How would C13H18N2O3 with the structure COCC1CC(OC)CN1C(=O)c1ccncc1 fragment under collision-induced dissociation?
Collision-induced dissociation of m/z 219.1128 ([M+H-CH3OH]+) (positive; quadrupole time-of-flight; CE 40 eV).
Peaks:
strong (>30%): 78.034 [C5H4N+] 92.050 [C6H6N+] 106.029 [C6H4NO+] 119.061 [C7H7N2+]
medium (5-30%): 65.040 [C5H5+] 78.040 187.086 [C11H11N2O+]
